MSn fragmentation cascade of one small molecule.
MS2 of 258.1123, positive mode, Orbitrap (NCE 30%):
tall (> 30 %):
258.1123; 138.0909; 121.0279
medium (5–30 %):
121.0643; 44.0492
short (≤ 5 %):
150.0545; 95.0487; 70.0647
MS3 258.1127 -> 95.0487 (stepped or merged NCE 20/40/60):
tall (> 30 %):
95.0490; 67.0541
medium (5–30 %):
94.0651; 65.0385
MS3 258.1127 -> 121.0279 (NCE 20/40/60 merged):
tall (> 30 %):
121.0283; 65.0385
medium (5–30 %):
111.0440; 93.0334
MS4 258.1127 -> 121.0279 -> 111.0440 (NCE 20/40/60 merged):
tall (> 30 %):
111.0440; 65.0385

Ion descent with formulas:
C15H16NO3+ -(C9H9NO2)-> C6H7O+
C15H16NO3+ -(C8H11NO)-> C7H5O2+
adduct	[M+H]+
formula	C15H15NO3
smiles	C1(c2ccco2)CCN(C(=O)c2ccccc2O)C1
